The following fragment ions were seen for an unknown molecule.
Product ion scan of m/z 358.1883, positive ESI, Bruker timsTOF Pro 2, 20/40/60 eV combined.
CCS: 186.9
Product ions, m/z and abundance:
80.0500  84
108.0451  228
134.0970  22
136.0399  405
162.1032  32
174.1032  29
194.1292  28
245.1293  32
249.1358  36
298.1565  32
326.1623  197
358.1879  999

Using [M+H]+, the arithmetic 358.1883 - 1.0073 gives 357.1810 Da for M.
Exam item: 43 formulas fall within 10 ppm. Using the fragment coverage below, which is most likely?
C15H24FN5O4 -0.6 ppm, 97%
C18H23N5O3 +2.6 ppm, 100%
C13H24ClN9O +5.0 ppm, 100%
C12H24N9O2P +5.5 ppm, 100%
Tie-break: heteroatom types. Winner C18H23N5O3 (+2.6 ppm, RDBE 10); runner-up C13H24ClN9O needs more element kinds.
With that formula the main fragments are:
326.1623 C17H20N5O2+, loss of methanol (CH4O)
249.1358 C12H17N4O2+, loss of C6H7NO
245.1293 C14H17N2O2+, loss of C4H7N3O
162.1032 C9H12N3+, loss of C9H12N2O3
136.0399 C7H6NO2+, loss of C11H18N4O
108.0451 C6H6NO+, loss of C12H18N4O2
80.0500 C5H6N+, loss of C13H18N4O3
Pieces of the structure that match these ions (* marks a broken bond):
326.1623 *Cc1n[nH]c(C2CN(C(=O)c3ncoc3C3CC3)CC2C2CC2)n1
249.1358 *C(=O)N1CC(c2nc(COC)n[nH]2)C(C2CC2)C1
245.1293 *C1CN(C(=O)c2ncoc2C2CC2)CC1C1CC1
136.0399 *C(=O)c1ncoc1C1CC1
In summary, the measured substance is COCc1n[nH]c(C2CN(C(=O)c3ncoc3C3CC3)CC2C2CC2)n1, of composition C18H23N5O3.
